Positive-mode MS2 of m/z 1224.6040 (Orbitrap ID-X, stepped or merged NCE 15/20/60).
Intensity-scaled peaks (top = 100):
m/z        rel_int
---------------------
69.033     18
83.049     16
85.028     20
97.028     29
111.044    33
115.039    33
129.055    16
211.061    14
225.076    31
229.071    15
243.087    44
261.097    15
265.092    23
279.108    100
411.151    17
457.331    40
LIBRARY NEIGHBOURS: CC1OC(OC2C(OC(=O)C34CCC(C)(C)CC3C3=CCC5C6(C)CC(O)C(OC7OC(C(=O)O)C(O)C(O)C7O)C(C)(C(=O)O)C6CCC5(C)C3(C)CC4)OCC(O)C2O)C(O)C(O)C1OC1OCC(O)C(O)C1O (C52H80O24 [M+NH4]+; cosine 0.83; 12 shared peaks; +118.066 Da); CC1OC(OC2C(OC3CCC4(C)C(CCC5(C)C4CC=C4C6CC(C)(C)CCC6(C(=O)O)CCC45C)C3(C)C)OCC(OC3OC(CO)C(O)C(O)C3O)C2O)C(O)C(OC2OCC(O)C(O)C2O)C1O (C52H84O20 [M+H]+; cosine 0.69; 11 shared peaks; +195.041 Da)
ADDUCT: [M+NH4]+
FORMULA: C57H90O27
FRAGMENTS: 279.108 C11H19O8+; 243.087 C11H15O6+; 115.039 C5H7O3+
RDBE: 13
SMILES: CC1OC(OC2C(OC(=O)C34CCC(C)(C)CC3C3=CCC5C6(C)CC(O)C(OC7OC(CO)C(O)C(O)C7OC7OCC(O)C(O)C7O)C(C)(C(=O)O)C6CCC5(C)C3(C)CC4)OCC(O)C2O)C(O)C(O)C1OC1OCC(O)C(O)C1O
